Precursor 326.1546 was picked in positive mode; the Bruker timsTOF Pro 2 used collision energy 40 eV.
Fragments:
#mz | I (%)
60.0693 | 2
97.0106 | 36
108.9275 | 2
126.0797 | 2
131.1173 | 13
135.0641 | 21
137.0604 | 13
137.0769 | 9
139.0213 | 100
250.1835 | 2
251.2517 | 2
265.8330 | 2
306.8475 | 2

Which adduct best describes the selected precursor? [M+H]+. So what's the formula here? C15H23N3O3S. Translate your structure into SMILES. c1csc(C(=O)NCC(=O)NCCN2CCOCC2)c1CC.
